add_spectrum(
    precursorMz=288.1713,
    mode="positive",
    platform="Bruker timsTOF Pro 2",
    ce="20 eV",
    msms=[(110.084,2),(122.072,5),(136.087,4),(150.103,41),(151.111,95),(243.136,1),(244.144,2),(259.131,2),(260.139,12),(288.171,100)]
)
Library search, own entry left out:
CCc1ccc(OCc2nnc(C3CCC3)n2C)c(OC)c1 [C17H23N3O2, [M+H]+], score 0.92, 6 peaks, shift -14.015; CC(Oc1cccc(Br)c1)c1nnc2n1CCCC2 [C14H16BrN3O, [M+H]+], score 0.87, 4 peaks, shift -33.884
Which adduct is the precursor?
[M+H]+
What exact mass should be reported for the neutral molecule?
287.1634
Which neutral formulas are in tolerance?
C9H21N9S (-0.1 ppm), C11H24F3N3S (-1.0 ppm), C13H22FN3O3 (-1.7 ppm), C16H21N3O2 (+2.3 ppm), C13H25ClF3N (+4.4 ppm); 14 CHNOPSFCl formulas within 10 ppm
Give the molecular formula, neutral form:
C16H21N3O2
For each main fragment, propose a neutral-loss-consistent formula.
260.139 C14H18N3O2+, 150.103 C8H12N3+, 136.087 C7H10N3+, 122.072 C6H8N3+
Name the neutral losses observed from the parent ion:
C2H4 (ethylene) to 260.139
Molecular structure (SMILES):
CCOc1ccccc1OCc1nnc(C2CCC2)n1C
